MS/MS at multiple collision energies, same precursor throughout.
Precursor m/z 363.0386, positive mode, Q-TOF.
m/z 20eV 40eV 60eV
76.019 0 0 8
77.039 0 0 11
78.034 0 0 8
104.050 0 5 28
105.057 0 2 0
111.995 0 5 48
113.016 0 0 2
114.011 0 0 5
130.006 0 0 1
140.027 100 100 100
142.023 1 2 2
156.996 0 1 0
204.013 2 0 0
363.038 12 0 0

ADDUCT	[M+H]+
FRAGMENTS	140.027 C7H7ClN+, 111.995 C5H3ClN+, 104.050 C7H6N+, 77.039 C6H5+
FORMULA	C14H13ClF2N2O3S
SMILES	CC(NS(=O)(=O)c1ccccc1OC(F)F)c1ccc(Cl)cn1
